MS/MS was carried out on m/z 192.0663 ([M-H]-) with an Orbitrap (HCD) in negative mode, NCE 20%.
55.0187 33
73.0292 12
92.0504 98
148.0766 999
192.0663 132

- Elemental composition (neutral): C10H11NO3
- What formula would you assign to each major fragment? 148.0766 C9H10NO-, 92.0504 C6H6N-, 55.0187 C3H3O-
- Suggested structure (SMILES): C(=O)(O)c1cccc(NC(=O)CC)c1
